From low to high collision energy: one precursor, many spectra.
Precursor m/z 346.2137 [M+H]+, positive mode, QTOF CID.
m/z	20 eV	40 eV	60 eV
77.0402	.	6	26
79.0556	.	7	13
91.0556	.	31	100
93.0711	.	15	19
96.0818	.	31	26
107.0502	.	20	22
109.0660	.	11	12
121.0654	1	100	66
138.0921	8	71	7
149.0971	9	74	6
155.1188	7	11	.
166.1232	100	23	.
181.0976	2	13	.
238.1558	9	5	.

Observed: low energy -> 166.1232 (C10H16NO+) base peak; high energy -> 91.0556 (C7H7+) base peak.
fragments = 181.0976 C9H13N2O2+; 166.1232 C10H16NO+; 155.1188 C8H15N2O+; 149.0971 C10H13O+; 138.0921 C8H12NO+; 121.0654 C8H9O+; 109.0660 C7H9O+; 107.0502 C7H7O+
formula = C19H27N3O3
smiles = Cc1ccc(OCC(C)NC(=O)NC(C)Cc2c(C)noc2C)cc1
